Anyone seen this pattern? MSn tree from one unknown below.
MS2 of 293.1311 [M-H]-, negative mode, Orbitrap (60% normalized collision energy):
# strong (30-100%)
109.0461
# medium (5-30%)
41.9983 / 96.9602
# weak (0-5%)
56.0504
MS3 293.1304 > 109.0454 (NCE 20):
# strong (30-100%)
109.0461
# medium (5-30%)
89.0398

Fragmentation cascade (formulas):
C15H18FN2O3- -(C8H12N2O3)-> C7H6F-
Which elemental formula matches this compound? C15H19FN2O3. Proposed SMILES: Cc1cc(C(=O)N2CCCN(CC(=O)O)CC2)ccc1F.
